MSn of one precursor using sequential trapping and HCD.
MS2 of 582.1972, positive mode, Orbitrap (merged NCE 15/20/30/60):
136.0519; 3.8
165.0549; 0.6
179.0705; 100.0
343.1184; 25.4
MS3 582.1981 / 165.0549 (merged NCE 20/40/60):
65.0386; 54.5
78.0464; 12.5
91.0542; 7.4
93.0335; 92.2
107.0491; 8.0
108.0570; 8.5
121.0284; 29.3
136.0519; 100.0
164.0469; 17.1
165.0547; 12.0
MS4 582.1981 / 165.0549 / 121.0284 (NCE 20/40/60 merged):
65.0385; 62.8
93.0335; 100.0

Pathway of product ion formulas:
C30H32NO11+, minus C21H23NO8 gives C9H9O3+, minus C2H4O gives C7H5O2+
1. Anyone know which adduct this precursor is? [M+H]+
2. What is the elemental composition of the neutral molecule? C30H31NO11
3. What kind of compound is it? Depsides and depsidones
4. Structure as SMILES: COc1cc(C)c(C(=O)Oc2cc(C)c(C(=O)Oc3cc(C)c(C(=O)NC(C)C(=O)O)c(O)c3)c(OC)c2)c(OC)c1
5. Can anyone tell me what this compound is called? Amidepsine E
